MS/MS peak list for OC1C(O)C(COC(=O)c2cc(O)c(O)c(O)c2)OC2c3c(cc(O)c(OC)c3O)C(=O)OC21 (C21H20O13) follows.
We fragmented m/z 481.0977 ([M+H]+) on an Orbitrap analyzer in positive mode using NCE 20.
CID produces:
153.0179:100 209.0450:13[C10H9O5+] 275.0559:15[C14H11O6+] 293.0668:11[C14H13O7+]
